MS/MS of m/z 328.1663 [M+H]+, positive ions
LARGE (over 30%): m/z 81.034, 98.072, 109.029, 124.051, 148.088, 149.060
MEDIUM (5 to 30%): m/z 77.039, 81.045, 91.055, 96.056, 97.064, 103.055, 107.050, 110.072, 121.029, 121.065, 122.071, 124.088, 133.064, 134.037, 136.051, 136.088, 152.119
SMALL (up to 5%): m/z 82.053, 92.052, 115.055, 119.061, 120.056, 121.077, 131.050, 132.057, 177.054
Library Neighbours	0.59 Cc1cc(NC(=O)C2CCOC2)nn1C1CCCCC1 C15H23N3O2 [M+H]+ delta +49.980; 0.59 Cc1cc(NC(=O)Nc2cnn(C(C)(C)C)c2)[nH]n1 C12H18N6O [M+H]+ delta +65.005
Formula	C18H21N3O3
Smiles	Cc1cnn(CC2CC2)c1NC(=O)C1Oc2ccccc2OC1C
Instrument	Bruker timsTOF Pro 2
Collision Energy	60 eV
Ccs	175.4
